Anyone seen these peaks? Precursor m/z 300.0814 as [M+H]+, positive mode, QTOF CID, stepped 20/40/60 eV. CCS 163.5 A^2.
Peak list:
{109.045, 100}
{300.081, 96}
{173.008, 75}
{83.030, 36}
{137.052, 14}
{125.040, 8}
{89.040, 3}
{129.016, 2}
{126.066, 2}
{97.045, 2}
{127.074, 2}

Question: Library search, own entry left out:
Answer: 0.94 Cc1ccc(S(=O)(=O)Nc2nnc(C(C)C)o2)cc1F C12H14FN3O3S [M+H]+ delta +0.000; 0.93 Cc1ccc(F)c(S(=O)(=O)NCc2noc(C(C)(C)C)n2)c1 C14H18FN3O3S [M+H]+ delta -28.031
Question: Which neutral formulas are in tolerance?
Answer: C12H14FN3O3S (+0.4 ppm), C9H19Cl2N5S (+1.0 ppm), C13H18NO3PS (-1.3 ppm), C9H15F2N3O4S (-3.4 ppm); 49 CHNOPSFCl formulas within 10 ppm
Question: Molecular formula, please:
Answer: C12H14FN3O3S
Question: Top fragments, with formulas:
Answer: 173.008 C7H6FO2S+; 109.045 C7H6F+
Question: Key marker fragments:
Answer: 109.045 = fluorobenzyl
Question: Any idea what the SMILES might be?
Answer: c1(F)cccc(C)c1S(=O)(=O)Nc1nnc(C(C)C)o1
Question: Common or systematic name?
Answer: 2-fluoro-6-methyl-N-[5-(propan-2-yl)-1,3,4-oxadiazol-2-yl]benzene-1-sulfonamide
